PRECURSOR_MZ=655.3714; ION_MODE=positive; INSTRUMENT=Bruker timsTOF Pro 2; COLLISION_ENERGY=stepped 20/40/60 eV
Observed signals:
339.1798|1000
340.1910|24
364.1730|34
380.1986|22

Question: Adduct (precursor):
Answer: [2M+Na]+
Question: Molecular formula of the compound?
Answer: C17H24N4O2
Question: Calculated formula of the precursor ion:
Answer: C34H48N8NaO4+
Question: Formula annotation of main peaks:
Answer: 339.1798 C17H24N4NaO2+
